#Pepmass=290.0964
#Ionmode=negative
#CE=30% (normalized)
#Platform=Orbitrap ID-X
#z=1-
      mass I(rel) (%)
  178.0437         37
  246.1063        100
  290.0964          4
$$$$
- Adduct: [M-H]-
- Formulas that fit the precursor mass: C13H19ClFNO3 (-0.3 ppm), C12H19FNO4P (+0.4 ppm), C14H17N3O2S (-1.6 ppm), C8H16F3N3O5 (-1.8 ppm), C12H11F2N7 (-2.5 ppm); 19 CHNOPSFCl formulas within 5 ppm
- What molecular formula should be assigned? C14H17N3O2S
- Assigned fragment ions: 246.1063 C13H16N3S-; 178.0437 C8H8N3S-
- Suggested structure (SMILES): CCc1cc2c(N3CC(C)C(C(=O)O)C3)ncnc2s1
